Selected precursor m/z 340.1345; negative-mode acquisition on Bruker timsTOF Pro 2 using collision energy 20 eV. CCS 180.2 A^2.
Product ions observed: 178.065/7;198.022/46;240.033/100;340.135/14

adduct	[M-H]-
neutral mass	341.1409
formula	C15H23N3O4S
smiles	Cc1ccc(C(CC(=O)O)NS(=O)(=O)N2CCN(C)CC2)cc1
